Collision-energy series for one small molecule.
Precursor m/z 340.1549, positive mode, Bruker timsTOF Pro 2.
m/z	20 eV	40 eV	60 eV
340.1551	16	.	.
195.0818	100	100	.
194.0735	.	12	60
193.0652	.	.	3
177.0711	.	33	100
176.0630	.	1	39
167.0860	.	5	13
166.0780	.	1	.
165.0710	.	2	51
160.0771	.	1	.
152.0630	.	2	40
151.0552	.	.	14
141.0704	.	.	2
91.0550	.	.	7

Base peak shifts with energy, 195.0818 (C14H11O+) first, then 177.0711 (C14H9+) at the top of the ramp.
adduct: [M+H]+
formula: C20H21NO4
smiles: c1ccccc1Cc1ccccc1C(=O)N1CCOC(CC(=O)O)C1
